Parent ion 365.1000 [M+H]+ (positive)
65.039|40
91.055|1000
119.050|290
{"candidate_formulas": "C17H20N2O3S2 (+3.3 ppm), C19H19Cl2FN2 (+4.9 ppm), C12H18FN4O6P (-5.7 ppm), C14H22ClFN4S2 (-8.6 ppm), C12H25ClO8S (-8.6 ppm); 136 CHNOPSFCl formulas within 10 ppm", "formula": "C17H20N2O3S2", "fragments": "119.050 C8H7O+; 91.055 C7H7+; 65.039 C5H5+", "smiles": "Cc1cccc(C(=O)N2CCCN(S(=O)(=O)c3cccs3)CC2)c1", "instrument": "Bruker timsTOF Pro 2", "collision_energy": "60 eV", "ccs": "178.5"}
